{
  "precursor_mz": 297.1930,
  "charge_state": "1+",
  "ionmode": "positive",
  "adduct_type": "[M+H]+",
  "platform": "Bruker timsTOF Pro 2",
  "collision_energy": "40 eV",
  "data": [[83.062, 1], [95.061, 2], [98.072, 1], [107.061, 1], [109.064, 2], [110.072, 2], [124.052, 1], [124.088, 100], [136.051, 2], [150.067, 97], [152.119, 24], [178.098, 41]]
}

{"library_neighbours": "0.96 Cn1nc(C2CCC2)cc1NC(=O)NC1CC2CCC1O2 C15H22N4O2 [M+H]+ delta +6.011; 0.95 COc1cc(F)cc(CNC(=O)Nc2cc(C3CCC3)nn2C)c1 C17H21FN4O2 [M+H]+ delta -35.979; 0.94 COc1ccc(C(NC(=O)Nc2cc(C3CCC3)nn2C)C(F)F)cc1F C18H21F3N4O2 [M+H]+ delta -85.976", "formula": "C14H24N4O3", "fragments": "178.098 C9H12N3O+; 152.119 C8H14N3+; 150.067 C7H8N3O+; 124.088 C6H10N3+", "smiles": "COCCC(CO)NC(=O)Nc1cc(C2CCC2)nn1C"}
